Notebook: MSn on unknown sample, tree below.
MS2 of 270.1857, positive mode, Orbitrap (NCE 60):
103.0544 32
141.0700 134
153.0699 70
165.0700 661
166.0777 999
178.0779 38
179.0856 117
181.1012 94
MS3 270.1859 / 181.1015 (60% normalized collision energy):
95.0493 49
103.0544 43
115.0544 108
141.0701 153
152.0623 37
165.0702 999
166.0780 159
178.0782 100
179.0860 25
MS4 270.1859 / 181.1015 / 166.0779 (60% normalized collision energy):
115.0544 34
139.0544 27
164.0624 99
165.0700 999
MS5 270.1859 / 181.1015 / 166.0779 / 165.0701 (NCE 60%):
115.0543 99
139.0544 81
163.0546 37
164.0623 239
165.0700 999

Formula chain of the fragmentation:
C18H24NO+, minus C4H11NO gives C14H13+, minus CH3 gives C13H10+, minus H gives C13H9+
Adduct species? [M+H]+
What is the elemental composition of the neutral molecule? C18H23NO
Enter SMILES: Cc1ccccc1C(OCCN(C)C)c1ccccc1
Identity: Lopac-O-3752
